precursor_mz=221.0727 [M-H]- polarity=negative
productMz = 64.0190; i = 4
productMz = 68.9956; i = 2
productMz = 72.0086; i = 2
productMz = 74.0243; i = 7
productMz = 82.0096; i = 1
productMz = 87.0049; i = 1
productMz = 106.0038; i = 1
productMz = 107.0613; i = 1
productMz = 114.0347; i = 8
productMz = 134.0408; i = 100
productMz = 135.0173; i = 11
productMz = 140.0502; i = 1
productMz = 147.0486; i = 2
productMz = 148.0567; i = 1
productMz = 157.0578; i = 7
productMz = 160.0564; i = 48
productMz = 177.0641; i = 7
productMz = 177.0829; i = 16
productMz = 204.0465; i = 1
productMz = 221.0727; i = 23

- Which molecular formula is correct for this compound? C11H11FN2O2
- Characteristic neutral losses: CO2 (carbon dioxide) to 177.0829
- Diagnostic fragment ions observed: 74.0243 = glycinate
- Name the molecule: 6-Fluoro-DL-tryptophan
- Best-matching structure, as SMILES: NC(Cc1c[nH]c2cc(F)ccc12)C(=O)O
- Instrument: Orbitrap ID-X, MSn scans merged into one pseudo-MS2
- CE: stepped or merged NCE 20/30/40/60
